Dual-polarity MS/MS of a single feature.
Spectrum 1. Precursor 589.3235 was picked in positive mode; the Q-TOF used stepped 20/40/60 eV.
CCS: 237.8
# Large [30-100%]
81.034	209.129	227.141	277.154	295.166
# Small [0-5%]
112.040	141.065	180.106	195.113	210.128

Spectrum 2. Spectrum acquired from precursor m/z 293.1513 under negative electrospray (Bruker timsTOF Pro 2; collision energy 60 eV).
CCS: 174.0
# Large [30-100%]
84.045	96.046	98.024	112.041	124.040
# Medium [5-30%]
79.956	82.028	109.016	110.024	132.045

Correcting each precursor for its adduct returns 294.1581 from 589.3235 as [2M+H]+; 294.1586 from 293.1513 as [M-H]-.
Give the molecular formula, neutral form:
C15H22N2O4
Which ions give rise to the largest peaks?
from the [2M+H]+ precursor, 295.166 C15H23N2O4+, 277.154 C15H21N2O3+, 227.141 C11H19N2O3+, 209.129 C11H17N2O2+, 81.034 C5H5O+
Structural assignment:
CCC(C)(O)CNC(=O)C1CC(=O)N(Cc2ccco2)C1
What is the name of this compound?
1-[(furan-2-yl)methyl]-N-(2-hydroxy-2-methylbutyl)-5-oxopyrrolidine-3-carboxamide
